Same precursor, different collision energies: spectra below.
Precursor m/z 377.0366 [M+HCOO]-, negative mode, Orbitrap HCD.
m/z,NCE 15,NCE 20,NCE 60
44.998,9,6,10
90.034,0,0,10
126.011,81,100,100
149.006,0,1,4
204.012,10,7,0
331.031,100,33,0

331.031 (C16H12ClN2O2S-) dominates at low energy and 126.011 (C6H5ClN-) at high energy.
Fragmentation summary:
331.031 C16H12ClN2O2S-, 126.011 C6H5ClN-
What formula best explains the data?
C16H13ClN2O2S
What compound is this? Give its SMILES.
O=C(NCc1cc(-c2ccco2)cs1)Nc1ccccc1Cl
